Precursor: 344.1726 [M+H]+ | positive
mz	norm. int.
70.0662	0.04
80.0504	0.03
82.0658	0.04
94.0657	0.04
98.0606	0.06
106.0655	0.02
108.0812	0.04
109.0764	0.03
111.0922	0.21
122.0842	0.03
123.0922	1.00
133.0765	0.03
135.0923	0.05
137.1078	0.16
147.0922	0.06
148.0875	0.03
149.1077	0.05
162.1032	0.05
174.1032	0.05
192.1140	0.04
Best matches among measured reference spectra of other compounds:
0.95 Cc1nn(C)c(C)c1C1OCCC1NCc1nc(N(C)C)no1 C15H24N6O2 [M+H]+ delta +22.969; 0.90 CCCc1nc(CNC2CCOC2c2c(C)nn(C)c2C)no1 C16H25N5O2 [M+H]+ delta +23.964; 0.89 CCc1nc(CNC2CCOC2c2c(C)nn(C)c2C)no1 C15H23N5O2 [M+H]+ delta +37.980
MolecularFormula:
C17H21N5O3
Major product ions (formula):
147.0922 C9H11N2+, 137.1078 C8H13N2+, 123.0922 C7H11N2+, 111.0922 C6H11N2+, 98.0606 C5H8NO+
Structure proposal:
Cc1nn(C)c(C)c1C1OCCC1NCc1nc(-c2ccco2)no1
Instrument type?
Bruker timsTOF Pro 2
CE:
60 eV
Collision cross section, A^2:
169.4
